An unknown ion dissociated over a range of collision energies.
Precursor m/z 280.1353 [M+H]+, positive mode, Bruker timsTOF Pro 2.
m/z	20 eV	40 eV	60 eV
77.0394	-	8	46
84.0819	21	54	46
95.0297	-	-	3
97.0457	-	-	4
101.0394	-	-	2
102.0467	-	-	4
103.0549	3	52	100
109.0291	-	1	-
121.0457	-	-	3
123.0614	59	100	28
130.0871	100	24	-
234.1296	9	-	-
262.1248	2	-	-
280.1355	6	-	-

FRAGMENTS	130.0871 C6H12NO2+, 123.0614 C8H8F+, 84.0819 C5H10N+
FORMULA	C15H18FNO3
SMILES	CC(C(=O)N1CCCCC1C(=O)O)c1ccccc1F
